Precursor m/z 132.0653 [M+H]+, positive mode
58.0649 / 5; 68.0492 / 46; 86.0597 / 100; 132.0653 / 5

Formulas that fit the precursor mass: C5H9NO3 (-1.7 ppm)
From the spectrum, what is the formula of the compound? C5H9NO3
Losses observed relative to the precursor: CH2O2 (formic acid (or H2O + CO)) to 86.0597
Ring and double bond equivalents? 2
Identify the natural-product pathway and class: Amino acids and Peptides; Small peptides
In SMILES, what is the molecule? O=C(O)C1CC(O)CN1
Identify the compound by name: L-Hydroxyproline
Instrument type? Orbitrap ID-X
Which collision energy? NCE 30%
